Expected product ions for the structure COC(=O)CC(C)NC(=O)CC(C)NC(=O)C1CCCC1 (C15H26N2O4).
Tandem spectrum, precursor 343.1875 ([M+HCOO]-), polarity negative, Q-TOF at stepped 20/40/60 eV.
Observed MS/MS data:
mz,Relative intensity
84.045,3.1
112.076,15.4
197.130,100.0
297.182,10.3
